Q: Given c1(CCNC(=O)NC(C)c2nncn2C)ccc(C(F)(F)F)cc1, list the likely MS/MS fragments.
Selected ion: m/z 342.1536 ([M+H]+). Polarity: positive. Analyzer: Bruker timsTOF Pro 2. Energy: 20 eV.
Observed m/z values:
#1 84.056 : 37
#2 110.072 : 5
#3 127.098 : 100
#4 153.052 : 7
#5 153.078 : 47
#6 239.100 : 7
#7 322.148 : 37
#8 342.154 : 84
